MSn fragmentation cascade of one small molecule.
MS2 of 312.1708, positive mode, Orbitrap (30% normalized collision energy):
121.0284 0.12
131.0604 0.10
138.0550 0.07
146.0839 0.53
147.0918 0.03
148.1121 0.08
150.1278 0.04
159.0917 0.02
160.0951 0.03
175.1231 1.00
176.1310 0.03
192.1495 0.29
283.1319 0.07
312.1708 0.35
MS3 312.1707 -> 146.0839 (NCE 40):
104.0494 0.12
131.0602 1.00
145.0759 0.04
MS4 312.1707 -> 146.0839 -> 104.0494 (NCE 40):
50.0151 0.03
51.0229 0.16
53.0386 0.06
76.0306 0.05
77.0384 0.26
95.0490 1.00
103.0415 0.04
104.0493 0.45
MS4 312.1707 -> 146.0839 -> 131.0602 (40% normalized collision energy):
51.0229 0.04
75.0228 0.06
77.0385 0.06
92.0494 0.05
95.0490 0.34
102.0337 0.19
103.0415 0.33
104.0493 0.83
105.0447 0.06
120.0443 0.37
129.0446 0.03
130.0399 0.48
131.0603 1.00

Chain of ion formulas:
C18H22N3O2+ -(C9H12NO2)-> C9H10N2+ -(C2H4N)-> C7H6N+
C18H22N3O2+ -(C9H12NO2)-> C9H10N2+ -(CH3)-> C8H7N2+
Adduct	[M+H]+
Formula	C18H21N3O2
Class	Benzene and substituted derivatives / Benzoic acids and derivatives
Smiles	CCN(CC)c1ccc(C=NNC(=O)c2ccc(O)cc2)cc1
